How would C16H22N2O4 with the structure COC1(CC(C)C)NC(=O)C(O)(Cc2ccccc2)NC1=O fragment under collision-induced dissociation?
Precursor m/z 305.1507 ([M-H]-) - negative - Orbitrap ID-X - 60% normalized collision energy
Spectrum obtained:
strong (>30%): 41.9982 111.0197 117.0342 139.0146
medium (5-30%): 66.0345 82.0659 91.0550 95.0248 118.0659 122.0482 137.0717 191.1434
